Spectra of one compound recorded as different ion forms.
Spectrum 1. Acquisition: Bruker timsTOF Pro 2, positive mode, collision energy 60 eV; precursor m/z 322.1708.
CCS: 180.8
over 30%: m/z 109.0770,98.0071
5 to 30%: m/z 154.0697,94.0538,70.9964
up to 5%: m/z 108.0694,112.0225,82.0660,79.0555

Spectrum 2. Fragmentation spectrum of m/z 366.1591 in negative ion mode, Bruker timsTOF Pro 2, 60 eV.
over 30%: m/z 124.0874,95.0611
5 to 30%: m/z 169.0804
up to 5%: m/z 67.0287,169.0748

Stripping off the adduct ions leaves 321.1635 from 322.1708 as [M+H]+, 321.1609 from 366.1591 as [M+HCOO]-.
Formula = C15H23N5OS
Fragments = from the [M+HCOO]- precursor, 169.0804 C8H13N2S-; 124.0874 C6H10N3-; 95.0611 C5H7N2-
Smiles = CCc1cc(CNC(=O)NCc2csc(C(C)(C)C)n2)[nH]n1
